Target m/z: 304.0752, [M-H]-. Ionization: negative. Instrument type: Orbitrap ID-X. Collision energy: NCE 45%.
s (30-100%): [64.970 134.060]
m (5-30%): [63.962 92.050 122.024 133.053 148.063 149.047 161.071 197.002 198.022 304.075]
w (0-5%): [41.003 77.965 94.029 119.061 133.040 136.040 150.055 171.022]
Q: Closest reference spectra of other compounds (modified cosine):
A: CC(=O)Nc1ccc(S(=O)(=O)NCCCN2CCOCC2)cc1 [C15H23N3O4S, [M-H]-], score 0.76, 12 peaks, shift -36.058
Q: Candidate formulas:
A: C9H16ClN7OS (-0.3 ppm), C10H19F3NO2PS (-0.5 ppm), C11H19ClF3NOS (-1.1 ppm), C14H15N3O3S (-3.1 ppm), C8H14F3N3O6 (-3.3 ppm); 26 CHNOPSFCl formulas within 5 ppm
Q: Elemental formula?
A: C14H15N3O3S
Q: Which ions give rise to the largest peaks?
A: 134.060 C8H8NO-; 133.053 C8H7NO-; 64.970 HO2S-
Q: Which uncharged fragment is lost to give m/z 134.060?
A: C6H6N2O2S
Q: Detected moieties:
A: amide; sulfonamide; benzene ring; pyridine
Q: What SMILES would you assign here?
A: CC(=O)Nc1ccc(S(=O)(=O)NCc2cccnc2)cc1
